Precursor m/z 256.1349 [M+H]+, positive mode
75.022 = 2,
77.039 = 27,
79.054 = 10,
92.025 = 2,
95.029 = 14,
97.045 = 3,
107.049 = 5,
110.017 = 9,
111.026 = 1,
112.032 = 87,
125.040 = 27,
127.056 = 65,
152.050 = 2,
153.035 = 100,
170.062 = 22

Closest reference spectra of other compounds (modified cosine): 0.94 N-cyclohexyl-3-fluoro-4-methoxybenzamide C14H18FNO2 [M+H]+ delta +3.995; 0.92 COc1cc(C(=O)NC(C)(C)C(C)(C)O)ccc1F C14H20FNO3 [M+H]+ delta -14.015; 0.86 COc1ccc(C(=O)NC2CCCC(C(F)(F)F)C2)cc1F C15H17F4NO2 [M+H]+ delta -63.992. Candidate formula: C13H18FNO3. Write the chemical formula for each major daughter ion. 153.035 C8H6FO2+, 127.056 C7H8FO+, 112.032 C6H5FO+. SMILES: CCC(C)(CO)NC(=O)c1cccc(OC)c1F. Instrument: Bruker timsTOF Pro 2. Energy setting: 40 eV. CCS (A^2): 155.8.
